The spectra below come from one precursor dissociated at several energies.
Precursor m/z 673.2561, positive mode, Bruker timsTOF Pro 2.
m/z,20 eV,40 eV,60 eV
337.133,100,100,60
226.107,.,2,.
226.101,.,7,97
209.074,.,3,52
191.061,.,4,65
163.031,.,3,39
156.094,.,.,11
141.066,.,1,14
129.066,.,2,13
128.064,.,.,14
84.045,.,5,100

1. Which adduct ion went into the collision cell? [2M+H]+
2. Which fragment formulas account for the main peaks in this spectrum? 226.101 C12H17ClNO+; 209.074 C12H14ClO+; 163.031 C10H8Cl+; 156.094 C12H12+; 141.066 C6H9N2O2+; 129.066 C5H9N2O2+; 128.064 C10H8+; 84.045 C4H6NO+
3. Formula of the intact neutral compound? C17H21ClN2O3
4. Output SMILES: c1ccc(C2(CNC(=O)C3CCC(=O)N3)CCOCC2)cc1Cl
